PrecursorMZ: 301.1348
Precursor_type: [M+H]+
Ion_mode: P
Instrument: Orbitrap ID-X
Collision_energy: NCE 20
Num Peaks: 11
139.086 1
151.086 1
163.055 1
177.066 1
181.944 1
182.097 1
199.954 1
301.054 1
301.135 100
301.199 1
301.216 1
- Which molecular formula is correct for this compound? C17H17FN2O2
- What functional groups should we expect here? amide, benzene ring, pyridine, aryl fluoride
- Structure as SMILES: CC(C(=O)Nc1cnc2c(c1)COCC2)c1cccc(F)c1
